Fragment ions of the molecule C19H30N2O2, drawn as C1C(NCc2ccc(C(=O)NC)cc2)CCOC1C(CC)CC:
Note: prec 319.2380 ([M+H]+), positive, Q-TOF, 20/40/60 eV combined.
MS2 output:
69.0701	3 (C5H9+)
77.0385	3 (C6H5+)
81.0701	5 (C6H9+)
90.0468	6 (C7H6+)
91.0543	5 (C7H7+)
95.0861	7 (C7H11+)
107.0494	5 (C7H7O+)
118.0417	5 (C8H6O+)
120.0813	100 (C8H10N+)
137.1331	3 (C10H17+)
148.0764	60 (C9H10NO+)
155.1439	4 (C10H19O+)
165.1029	15 (C9H13N2O+)
191.1187	5 (C11H15N2O+)
221.1290	34 (C12H17N2O2+)
319.2387	51 (C19H31N2O2+)
